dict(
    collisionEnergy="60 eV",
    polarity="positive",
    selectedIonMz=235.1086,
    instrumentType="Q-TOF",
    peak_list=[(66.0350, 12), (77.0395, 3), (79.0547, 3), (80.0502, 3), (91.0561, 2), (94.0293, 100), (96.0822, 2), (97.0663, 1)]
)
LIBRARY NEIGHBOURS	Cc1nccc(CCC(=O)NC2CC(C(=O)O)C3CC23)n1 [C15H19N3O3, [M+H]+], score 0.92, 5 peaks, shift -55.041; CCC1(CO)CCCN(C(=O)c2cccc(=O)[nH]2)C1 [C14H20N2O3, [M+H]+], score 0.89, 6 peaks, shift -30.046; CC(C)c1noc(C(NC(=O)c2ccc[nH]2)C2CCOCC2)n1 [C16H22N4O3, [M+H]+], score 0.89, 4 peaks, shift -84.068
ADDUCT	[M+H-H2O]+
NEUTRAL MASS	252.1110
CANDIDATE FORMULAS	C9H17FN2O5 (-1.0 ppm), C10H21O5P (-3.1 ppm), C12H16N2O4 (+3.5 ppm), C10H18F2N2OS (+4.4 ppm), C7H17ClN6O2 (+6.9 ppm); 15 CHNOPSFCl formulas within 10 ppm
FORMULA	C12H16N2O4
FRAGMENTS	94.0293 C5H4NO+; 80.0502 C5H6N+; 77.0395 C6H5+; 66.0350 C4H4N+
NAME	4-{[(1H-pyrrol-2-yl)formamido]methyl}oxane-4-carboxylic acid
SMILES	C1COCCC1(CNC(=O)c1ccc[nH]1)C(=O)O
